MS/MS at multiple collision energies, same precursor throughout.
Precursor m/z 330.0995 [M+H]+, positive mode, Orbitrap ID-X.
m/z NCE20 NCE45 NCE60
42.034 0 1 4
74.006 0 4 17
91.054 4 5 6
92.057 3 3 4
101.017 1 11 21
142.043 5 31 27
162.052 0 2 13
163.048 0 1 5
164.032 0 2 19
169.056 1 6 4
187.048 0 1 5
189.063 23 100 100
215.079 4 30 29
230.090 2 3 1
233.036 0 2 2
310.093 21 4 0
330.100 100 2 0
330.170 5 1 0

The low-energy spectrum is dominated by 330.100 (C13H15F3N5S+), the high-energy spectrum by 189.063 (C8H8F3N2+).
FRAGMENTS	310.093 C13H14F2N5S+, 215.079 C10H10F3N2+, 189.063 C8H8F3N2+, 142.043 C5H8N3S+, 101.017 C3H5N2S+
FORMULA	C13H14F3N5S
SMILES	Cc1nsc(N2CCN(c3ccc(C(F)(F)F)cn3)CC2)n1
NAME	1-(3-methyl-1,2,4-thiadiazol-5-yl)-4-[5-(trifluoromethyl)pyridin-2-yl]piperazine
